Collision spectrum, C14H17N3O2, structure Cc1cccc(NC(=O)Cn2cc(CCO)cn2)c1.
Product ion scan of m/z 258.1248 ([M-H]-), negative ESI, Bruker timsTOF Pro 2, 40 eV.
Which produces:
#mz	Int.	assignment
151.0517	0.10	C7H7N2O2-
111.0573	0.26	C5H7N2O-
106.0664	1.00	C7H8N-
95.0613	0.27	C5H7N2-
93.0459	0.44	C5H5N2-
81.0451	0.19	C4H5N2-
79.0295	0.17	C4H3N2-
CCS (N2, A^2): 167.8
